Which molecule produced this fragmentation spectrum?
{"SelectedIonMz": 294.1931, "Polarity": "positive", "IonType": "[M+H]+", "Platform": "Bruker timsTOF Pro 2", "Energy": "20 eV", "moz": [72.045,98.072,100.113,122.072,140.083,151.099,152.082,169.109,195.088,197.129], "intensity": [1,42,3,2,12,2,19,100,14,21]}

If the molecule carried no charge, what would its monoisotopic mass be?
293.1852
Can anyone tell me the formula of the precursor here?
C14H24N5O2+
Annotate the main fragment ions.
197.129 C10H17N2O2+; 195.088 C8H11N4O2+; 169.109 C7H13N4O+; 152.082 C7H10N3O+; 140.083 C6H10N3O+; 98.072 C4H8N3+
Annotation, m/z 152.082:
C7H10N3O+
Product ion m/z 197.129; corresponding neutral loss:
C4H7N3
Top-ranked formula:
C14H23N5O2
Double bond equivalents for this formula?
6
Which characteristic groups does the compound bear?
amide; urea; pyrazole
Name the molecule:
3-[(cyclohexylcarbamoyl)amino]-N-(1-methyl-1H-pyrazol-3-yl)propanamide
Q: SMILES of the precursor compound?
Cn1ccc(NC(=O)CCNC(=O)NC2CCCCC2)n1
